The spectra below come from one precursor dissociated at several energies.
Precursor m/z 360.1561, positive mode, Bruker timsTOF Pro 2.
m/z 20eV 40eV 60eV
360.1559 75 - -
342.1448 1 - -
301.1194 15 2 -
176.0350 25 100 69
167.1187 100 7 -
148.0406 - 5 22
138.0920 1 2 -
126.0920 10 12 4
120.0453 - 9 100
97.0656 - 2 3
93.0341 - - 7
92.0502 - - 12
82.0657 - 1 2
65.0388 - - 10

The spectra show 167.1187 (C9H15N2O+) as the strongest signal at low energy, with 120.0453 (C7H6NO+) taking its place at high energy.
{"adduct": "[M+H]+", "formula": "C18H21N3O5", "smiles": "c1cc(C(=O)N2CC3COCCC3(C(=O)NC)C2)c2oc(=O)n(C)c2c1"}
